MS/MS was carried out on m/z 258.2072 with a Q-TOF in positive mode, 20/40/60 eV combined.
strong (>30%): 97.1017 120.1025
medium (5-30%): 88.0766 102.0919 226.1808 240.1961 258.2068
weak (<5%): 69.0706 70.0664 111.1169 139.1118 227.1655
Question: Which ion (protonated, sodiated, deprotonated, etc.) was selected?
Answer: [M+H]+
Question: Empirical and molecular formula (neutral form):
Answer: C14H27NO3
Question: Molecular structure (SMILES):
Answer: COCC(O)CN(C)C(=O)CC1(C)CCCCC1
